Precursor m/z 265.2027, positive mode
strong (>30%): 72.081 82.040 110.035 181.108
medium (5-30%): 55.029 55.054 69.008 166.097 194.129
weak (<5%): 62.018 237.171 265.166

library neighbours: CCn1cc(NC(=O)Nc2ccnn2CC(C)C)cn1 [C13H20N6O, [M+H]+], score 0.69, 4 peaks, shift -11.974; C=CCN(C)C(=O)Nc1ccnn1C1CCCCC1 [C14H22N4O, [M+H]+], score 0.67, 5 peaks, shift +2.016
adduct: [M+H]+
formula: C14H24N4O
fragments: 181.108 C8H13N4O+, 110.035 C4H4N3O+, 82.040 C3H4N3+, 72.081 C4H10N+, 55.029 C2H3N2+
smiles: CC(C)CC(C)n1nccc1NC(=O)N1CC(C)C1
instrument: Orbitrap ID-X, MSn scans merged into one pseudo-MS2
collision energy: stepped or merged NCE 20/30/40/60
